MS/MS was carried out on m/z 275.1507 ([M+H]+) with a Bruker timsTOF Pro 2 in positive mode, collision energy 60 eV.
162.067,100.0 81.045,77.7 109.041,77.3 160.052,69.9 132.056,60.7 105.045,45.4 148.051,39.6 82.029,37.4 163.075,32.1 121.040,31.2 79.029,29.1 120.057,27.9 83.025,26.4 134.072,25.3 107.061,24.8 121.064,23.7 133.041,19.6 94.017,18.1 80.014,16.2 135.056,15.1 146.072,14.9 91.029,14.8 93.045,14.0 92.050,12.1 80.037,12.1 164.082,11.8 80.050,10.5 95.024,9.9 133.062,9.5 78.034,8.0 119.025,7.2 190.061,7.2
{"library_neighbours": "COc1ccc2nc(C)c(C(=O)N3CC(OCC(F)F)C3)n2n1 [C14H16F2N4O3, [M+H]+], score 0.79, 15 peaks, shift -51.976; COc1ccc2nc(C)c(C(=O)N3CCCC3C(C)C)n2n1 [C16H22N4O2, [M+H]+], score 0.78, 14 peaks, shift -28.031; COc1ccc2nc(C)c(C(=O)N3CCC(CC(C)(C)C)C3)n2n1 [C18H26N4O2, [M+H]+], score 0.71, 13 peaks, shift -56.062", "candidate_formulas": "C14H18N4O2 (+1.6 ppm), C11H19FN4O3 (-2.5 ppm), C14H26OS2 (+3.3 ppm), C13H22O6 (+6.5 ppm); 12 CHNOPSFCl formulas within 10 ppm", "formula": "C14H18N4O2", "fragments": "162.067 C8H8N3O+; 160.052 C8H6N3O+; 132.056 C7H6N3+", "rdbe": "8", "name": "6-methoxy-N,2-dimethyl-N-(2-methylprop-2-en-1-yl)imidazo[1,2-b]pyridazine-3-carboxamide", "smiles": "n12nc(OC)ccc1nc(C)c2C(=O)N(C)CC(=C)C"}
